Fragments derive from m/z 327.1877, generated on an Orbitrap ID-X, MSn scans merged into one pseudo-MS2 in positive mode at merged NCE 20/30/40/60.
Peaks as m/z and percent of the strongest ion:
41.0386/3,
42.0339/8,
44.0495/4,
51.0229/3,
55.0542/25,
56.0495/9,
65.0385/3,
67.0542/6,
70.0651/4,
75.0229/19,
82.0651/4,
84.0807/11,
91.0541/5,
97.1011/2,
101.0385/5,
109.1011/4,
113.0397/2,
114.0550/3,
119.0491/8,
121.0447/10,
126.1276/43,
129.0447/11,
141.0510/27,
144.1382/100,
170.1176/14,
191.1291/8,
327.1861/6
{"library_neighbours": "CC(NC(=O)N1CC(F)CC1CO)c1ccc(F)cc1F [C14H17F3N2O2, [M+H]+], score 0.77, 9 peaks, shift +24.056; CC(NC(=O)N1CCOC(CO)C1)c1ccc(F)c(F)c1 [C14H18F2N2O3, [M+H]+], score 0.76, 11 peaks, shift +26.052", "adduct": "[M+H]+", "neutral_mass": "326.1806", "candidate_formulas": "C17H24F2N2O2 (-0.5 ppm), C18H28FO2P (-2.1 ppm), C20H23FN2O (+3.0 ppm); 15 CHNOPSFCl formulas within 5 ppm", "formula": "C17H24F2N2O2", "smiles": "CCC1(CO)CCN(C(=O)NC(C)c2ccc(F)cc2F)CC1"}
